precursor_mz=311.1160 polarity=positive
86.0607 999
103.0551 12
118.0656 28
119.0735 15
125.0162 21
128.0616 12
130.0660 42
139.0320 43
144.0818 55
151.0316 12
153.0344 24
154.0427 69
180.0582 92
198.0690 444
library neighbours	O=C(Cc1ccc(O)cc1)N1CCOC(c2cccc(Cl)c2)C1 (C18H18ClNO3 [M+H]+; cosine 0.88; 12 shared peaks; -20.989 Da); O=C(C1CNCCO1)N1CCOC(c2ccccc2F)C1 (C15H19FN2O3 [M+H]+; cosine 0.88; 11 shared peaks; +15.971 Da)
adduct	[M+H]+
neutral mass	310.1084
formula	C15H19ClN2O3
diagnostic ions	125.0162 = chlorobenzyl
rdbe	7
groups	amide, secondary amine, benzene ring, morpholine, aryl chloride
smiles	O=C(C1COCCN1)N1CCOC(c2ccccc2Cl)C1
name	2-(2-chlorophenyl)-4-(morpholine-3-carbonyl)morpholine
instrument	Bruker timsTOF Pro 2
collision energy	40 eV
ccs	170.0
